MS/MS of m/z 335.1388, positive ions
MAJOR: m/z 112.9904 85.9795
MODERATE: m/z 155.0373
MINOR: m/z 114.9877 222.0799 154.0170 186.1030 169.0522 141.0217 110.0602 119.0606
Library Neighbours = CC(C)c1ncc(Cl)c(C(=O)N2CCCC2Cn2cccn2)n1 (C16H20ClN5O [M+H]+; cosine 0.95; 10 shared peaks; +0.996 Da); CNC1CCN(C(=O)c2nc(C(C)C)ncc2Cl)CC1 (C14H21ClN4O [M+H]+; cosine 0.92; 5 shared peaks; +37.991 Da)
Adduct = [M+H]+
Neutral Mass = 334.1309
Formula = C15H19ClN6O
Fragments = 155.0373 C7H8ClN2+; 112.9904 C4H2ClN2+
Smiles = CC(C)c1ncc(Cl)c(C(=O)N2CCCC2Cn2ccnn2)n1
Instrument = Bruker timsTOF Pro 2
Collision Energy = 60 eV
Ccs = 171.2
